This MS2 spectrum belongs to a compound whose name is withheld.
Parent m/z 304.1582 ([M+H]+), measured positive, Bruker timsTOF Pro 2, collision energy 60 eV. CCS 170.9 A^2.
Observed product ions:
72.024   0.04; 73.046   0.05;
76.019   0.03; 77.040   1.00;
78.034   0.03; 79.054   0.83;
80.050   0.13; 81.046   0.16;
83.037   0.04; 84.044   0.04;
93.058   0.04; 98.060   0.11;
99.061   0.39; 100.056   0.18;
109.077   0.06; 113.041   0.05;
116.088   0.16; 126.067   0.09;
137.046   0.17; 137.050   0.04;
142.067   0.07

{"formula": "C12H19F2N5O2", "groups": "methoxy; urea; piperidine", "smiles": "COCc1nnc(CNC(=O)N2CCC(F)(F)CC2C)[nH]1"}
